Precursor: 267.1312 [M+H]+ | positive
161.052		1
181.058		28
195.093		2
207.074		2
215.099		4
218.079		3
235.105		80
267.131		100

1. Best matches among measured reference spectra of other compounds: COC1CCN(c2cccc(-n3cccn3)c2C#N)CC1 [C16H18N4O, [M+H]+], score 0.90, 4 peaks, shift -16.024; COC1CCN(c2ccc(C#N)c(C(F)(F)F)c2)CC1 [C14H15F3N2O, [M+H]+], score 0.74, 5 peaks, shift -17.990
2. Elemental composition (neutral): C14H16F2N2O
3. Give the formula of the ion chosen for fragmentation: C14H17F2N2O+
4. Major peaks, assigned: 235.105 C13H13F2N2+; 218.079 C13H10F2N+; 181.058 C9H7F2N2+
5. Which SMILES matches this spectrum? c1(C(F)F)cccc(N2CCC(OC)CC2)c1C#N
6. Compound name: 2-(difluoromethyl)-6-(4-methoxypiperidin-1-yl)benzonitrile
7. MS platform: Bruker timsTOF Pro 2
8. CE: 20 eV
9. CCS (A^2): 157.1
